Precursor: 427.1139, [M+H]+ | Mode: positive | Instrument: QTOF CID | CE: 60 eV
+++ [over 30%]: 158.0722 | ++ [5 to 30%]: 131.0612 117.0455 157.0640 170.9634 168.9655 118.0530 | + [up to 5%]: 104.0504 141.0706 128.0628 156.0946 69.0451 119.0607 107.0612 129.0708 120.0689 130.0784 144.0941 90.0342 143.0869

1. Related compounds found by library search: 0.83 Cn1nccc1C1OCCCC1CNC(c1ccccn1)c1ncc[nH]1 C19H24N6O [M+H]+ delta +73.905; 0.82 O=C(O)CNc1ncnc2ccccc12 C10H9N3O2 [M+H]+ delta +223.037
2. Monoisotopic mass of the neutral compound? 426.1055
3. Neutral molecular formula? C21H23BrN4O
4. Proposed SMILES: n1cccc(C(NCC2(c3ccc(Br)cc3)CCOCC2)c2ncc[nH]2)c1
5. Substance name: {[4-(4-bromophenyl)oxan-4-yl]methyl}[(1H-imidazol-2-yl)(pyridin-3-yl)methyl]amine
